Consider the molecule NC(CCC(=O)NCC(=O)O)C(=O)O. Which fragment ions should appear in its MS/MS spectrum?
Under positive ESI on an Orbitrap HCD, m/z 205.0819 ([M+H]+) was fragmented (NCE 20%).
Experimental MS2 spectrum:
mz=76.0389 int=74
mz=84.0440 int=74
mz=102.0546 int=2
mz=114.0546 int=2
mz=130.0495 int=100
mz=142.0495 int=59
mz=159.0761 int=4
mz=188.0551 int=37
mz=205.0817 int=11
